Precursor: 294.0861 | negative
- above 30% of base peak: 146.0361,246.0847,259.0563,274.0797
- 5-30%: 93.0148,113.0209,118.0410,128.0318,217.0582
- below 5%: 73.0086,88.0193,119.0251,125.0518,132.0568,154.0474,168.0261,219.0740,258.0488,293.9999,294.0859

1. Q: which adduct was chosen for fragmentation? [M-H]-
2. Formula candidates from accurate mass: C14H12F3N3O (+0.4 ppm), C8H14FN5O6 (+1.9 ppm), C17H11F2N3 (+4.3 ppm), C11H14ClN7O (-4.9 ppm), C8H14F5N3O3 (-7.3 ppm); 35 CHNOPSFCl formulas within 10 ppm
3. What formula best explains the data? C14H12F3N3O
4. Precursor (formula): C14H11F3N3O-
5. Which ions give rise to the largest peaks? 274.0797 C14H10F2N3O-, 259.0563 C13H7F2N3O-, 246.0847 C13H10F2N3-, 146.0361 C7H4N3O-, 128.0318 C6H4F2N-
6. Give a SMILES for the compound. CN(CC(=O)Nc1cc(F)cc(F)c1)c1ncccc1F
7. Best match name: N-(3,5-difluorophenyl)-2-[(3-fluoropyridin-2-yl)(methyl)amino]acetamide
8. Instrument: Bruker timsTOF Pro 2
9. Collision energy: stepped 20/40/60 eV
10. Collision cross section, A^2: 177.0
